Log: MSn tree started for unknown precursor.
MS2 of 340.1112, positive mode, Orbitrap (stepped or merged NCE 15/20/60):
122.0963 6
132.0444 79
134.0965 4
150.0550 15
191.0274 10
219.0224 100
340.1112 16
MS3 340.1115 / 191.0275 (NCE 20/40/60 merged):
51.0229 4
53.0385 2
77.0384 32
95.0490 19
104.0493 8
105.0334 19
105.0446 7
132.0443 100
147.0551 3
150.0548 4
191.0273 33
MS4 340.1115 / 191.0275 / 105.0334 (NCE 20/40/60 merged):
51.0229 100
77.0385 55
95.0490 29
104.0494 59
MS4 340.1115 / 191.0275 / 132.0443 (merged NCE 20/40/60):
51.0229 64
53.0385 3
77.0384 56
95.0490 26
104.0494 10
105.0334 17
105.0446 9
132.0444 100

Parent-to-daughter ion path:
C18H18N3O2S+, minus C9H11NO gives C9H7N2OS+, minus CHNS gives C8H6NO+
adduct: [M+H]+
formula: C18H17N3O2S
smiles: Cc1cccc(C)c1NC(=O)CSc1nc(=O)c2ccccc2[nH]1
